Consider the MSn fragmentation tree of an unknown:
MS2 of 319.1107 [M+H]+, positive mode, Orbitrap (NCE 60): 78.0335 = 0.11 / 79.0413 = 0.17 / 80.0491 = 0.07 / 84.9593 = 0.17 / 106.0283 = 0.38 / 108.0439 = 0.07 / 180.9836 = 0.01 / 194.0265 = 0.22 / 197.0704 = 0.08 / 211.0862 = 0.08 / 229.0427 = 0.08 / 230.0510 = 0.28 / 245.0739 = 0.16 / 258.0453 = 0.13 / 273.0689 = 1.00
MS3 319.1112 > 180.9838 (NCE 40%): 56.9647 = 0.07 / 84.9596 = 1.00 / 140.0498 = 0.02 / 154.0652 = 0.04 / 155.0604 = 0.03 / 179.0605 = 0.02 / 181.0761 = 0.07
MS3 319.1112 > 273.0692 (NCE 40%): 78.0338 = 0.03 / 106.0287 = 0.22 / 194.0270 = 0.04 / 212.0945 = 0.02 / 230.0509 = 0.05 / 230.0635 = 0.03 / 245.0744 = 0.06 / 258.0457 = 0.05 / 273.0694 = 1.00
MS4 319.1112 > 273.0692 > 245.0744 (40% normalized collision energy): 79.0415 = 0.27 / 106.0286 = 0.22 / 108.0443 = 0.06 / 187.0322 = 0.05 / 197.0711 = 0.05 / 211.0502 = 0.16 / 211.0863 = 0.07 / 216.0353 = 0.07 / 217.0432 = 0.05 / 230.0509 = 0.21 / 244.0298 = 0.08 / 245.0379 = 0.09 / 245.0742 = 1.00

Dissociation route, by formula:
C16H19N2O3S+ -(C2H6O)-> C14H13N2O2S+ -(CO)-> C13H13N2OS+
- What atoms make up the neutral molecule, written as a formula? C16H18N2O3S
- Assigned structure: CCOC(=O)c1c(NC(=O)c2cccnc2)sc(C)c1CC
- Identity: GNF-Pf-1575
